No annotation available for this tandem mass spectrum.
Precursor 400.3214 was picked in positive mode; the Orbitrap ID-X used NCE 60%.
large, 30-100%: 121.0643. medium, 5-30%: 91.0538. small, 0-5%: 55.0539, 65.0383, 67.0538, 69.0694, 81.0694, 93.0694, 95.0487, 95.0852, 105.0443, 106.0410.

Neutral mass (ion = [M+H]+): 400.3214 - 1.0073 = 399.3141 Da.
7 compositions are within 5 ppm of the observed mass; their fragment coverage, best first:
C26H41NO2 +1.0 ppm, 99%
C19H38FN7O +4.8 ppm, 99%
C19H41N7S -0.7 ppm, 24%
C23H42FNO3 -1.9 ppm, 12%
Result: C26H41NO2 (+1.0 ppm, RDBE 7). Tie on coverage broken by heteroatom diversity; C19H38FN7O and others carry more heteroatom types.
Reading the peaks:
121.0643 C8H9O+, loss of C18H33NO
95.0487 C6H7O+, loss of C20H35NO
91.0538 C7H7+, loss of C19H35NO2; benzyl/tropylium
Top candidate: (9Z,12Z)-N-(3-Methoxybenzyl)Octadeca-9,12-Dienamide, C26H41NO2, SMILES CCCCCC=CCC=CCCCCCCCC(=O)NCc1cccc(OC)c1
